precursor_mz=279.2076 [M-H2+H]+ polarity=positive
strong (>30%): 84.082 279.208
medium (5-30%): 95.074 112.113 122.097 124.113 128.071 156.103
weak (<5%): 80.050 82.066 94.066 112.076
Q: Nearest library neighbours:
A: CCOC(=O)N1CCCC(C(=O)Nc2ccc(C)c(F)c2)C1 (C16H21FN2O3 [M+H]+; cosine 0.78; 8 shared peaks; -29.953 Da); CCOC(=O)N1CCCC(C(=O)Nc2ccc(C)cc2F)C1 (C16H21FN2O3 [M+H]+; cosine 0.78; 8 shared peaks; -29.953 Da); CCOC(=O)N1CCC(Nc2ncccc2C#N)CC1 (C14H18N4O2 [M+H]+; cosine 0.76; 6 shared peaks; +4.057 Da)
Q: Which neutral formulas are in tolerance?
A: C9H28N8S (+0.7 ppm), C13H29FN2O3 (-0.9 ppm), C16H28N2O2 (+3.2 ppm), C11H29ClN6 (+6.2 ppm); 6 CHNOPSFCl formulas within 10 ppm
Q: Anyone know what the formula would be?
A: C16H28N2O2
Q: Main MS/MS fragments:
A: 156.103 C8H14NO2+, 128.071 C6H10NO2+, 84.082 C5H10N+
Q: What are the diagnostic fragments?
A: 84.082 = tetrahydropyridinium (piperidine type)
Q: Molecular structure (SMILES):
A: CCOC1CCCN(C(=O)C23CCCCC2NCC3)C1
Q: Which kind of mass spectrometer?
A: Bruker timsTOF Pro 2
Q: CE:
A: stepped 20/40/60 eV
Q: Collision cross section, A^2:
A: 164.4
